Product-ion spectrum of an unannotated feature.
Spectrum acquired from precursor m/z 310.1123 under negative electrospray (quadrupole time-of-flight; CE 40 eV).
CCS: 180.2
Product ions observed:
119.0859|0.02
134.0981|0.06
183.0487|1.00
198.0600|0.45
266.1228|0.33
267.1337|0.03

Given [M-H]-, one obtains M = 310.1123 + 1.0073 = 311.1196 Da.
35 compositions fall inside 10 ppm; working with C15H21NO4S (+1.4 ppm; RDBE 6).
The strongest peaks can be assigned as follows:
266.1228 C14H20NO2S-, loss of carbon dioxide (CO2)
198.0600 C9H12NO2S-, loss of C6H8O2
183.0487 C9H11O2S-, loss of C6H9NO2
Cleaved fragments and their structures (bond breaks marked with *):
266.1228 *C1CCCN(S(=O)(=O)c2ccc(C(C)C)cc2)C1
198.0600 *N(*)S(=O)(=O)c1ccc(C(C)C)cc1
183.0487 *S(=O)(=O)c1ccc(C(C)C)cc1
Structure: CC(C)c1ccc(S(=O)(=O)N2CCCC(C(=O)O)C2)cc1 (C15H21NO4S).
